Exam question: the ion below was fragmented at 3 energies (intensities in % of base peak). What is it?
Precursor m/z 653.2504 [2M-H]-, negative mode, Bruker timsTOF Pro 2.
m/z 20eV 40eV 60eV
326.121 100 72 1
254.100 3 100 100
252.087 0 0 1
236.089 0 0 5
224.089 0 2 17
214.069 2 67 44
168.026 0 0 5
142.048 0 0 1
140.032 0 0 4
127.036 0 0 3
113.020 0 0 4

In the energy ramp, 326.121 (C16H18F2NO4-) starts as the base peak and 254.100 (C13H14F2NO2-) ends as it.
- Interpreted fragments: 326.121 C16H18F2NO4-; 254.100 C13H14F2NO2-; 224.089 C12H12F2NO-; 214.069 C10H10F2NO2-
- Formula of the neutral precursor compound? C16H19F2NO4
- What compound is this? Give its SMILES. O=C(O)CCN(Cc1ccc(F)c(F)c1)C(=O)CC1CCOC1
- Assigned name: 3-{N-[(3,4-difluorophenyl)methyl]-2-(oxolan-3-yl)acetamido}propanoic acid
